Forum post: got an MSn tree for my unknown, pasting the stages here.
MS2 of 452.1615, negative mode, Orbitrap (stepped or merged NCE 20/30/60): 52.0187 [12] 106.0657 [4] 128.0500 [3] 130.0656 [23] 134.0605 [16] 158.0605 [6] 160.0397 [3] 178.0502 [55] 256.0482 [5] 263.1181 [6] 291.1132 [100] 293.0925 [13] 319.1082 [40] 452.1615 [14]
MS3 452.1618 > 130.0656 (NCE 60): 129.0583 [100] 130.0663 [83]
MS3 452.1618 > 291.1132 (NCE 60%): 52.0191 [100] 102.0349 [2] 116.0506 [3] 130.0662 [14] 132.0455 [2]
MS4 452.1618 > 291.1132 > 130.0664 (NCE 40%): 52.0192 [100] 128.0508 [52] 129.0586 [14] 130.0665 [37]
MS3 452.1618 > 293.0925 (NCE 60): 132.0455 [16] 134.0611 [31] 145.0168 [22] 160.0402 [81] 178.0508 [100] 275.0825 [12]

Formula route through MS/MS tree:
C27H22N3O4- -(C18H14N2O4)-> C9H8N-
C27H22N3O4- -(C9H7NO2)-> C18H15N2O2- -(C9H7NO2)-> C9H8N-
C27H22N3O4- -(C10H9NO)-> C17H13N2O3-
ADDUCT	[M-H]-
FORMULA	C27H23N3O4
SMILES	Cc1ccccc1NC(=O)C1CCc2ccccc2N1C(=O)c1ccc2c(c1)C(=O)N(C)C2=O
